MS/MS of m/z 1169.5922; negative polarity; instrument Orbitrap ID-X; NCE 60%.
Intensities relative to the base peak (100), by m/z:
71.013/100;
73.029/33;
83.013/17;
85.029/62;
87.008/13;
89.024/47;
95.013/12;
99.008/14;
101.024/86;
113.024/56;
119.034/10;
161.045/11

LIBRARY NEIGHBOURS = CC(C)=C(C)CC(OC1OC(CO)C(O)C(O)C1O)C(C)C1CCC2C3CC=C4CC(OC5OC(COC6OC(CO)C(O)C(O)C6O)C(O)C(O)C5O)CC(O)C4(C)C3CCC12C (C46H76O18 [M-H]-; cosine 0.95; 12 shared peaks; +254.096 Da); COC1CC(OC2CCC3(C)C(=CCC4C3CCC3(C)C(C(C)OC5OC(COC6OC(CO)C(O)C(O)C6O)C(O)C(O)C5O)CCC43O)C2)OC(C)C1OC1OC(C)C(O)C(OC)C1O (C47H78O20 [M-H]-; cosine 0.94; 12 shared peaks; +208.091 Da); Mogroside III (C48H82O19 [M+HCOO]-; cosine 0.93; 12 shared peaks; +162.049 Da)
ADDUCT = [M+HCOO]-
FORMULA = C54H92O24
FRAGMENTS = 113.024 C5H5O3-; 101.024 C4H5O3-; 89.024 C3H5O3-; 85.029 C4H5O2-; 71.013 C3H3O2-
DIAGNOSTIC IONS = 113.024 = hexuronic-acid or hexose ring fragment
NP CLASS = Terpenoids > Triterpenoids
SMILES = CC(CCC(OC1OC(CO)C(O)C(O)C1OC1OC(CO)C(O)C(O)C1O)C(C)(C)O)C1CCC2(C)C3CC=C4C(CCC(OC5OC(COC6OC(CO)C(O)C(O)C6O)C(O)C(O)C5O)C4(C)C)C3(C)C(O)CC12C
NAME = Mogroside IV
MAIN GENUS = Siraitia
